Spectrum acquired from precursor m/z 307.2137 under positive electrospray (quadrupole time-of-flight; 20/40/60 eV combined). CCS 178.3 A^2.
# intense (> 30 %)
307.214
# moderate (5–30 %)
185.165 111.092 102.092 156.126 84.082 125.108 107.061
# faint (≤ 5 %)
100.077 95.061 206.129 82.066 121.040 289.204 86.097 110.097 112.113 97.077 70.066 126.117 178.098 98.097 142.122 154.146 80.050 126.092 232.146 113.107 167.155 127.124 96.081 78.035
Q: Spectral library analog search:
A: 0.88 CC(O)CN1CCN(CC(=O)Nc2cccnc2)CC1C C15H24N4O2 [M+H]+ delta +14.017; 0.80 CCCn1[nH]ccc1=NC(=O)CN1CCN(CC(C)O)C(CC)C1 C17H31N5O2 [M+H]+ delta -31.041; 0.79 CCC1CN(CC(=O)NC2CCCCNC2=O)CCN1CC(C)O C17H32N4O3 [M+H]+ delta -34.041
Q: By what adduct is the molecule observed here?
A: [M+H]+
Q: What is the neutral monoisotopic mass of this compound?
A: 306.2056
Q: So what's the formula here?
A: C16H26N4O2
Q: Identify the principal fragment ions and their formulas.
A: 185.165 C10H21N2O+, 156.126 C8H16N2O+, 111.092 C6H11N2+, 102.092 C5H12NO+, 84.082 C5H10N+
Q: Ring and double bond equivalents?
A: 6
Q: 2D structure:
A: CCC1CN(CC(=O)Nc2cccnc2)CCN1CC(C)O
Q: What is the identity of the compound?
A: 2-[3-ethyl-4-(2-hydroxypropyl)piperazin-1-yl]-N-(pyridin-3-yl)acetamide
